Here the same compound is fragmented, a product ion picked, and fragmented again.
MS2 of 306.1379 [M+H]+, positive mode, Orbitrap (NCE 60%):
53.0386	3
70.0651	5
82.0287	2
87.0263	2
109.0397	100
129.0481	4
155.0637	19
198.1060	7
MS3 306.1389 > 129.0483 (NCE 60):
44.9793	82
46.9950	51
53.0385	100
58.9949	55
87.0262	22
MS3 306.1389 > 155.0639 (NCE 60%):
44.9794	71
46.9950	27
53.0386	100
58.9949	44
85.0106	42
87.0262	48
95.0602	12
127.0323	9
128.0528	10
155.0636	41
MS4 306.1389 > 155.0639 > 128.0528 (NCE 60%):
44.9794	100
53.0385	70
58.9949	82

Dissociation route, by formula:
C14H20N5OS+ -(C9H11N3O)-> C5H9N2S+
C14H20N5OS+ -(C7H9N3O)-> C7H11N2S+ -(CHN)-> C6H10NS+
- From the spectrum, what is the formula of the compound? C14H19N5OS
- Deduced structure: Cc1nc(N2CCN(C(=O)c3cn[nH]c3C)CC2)sc1C
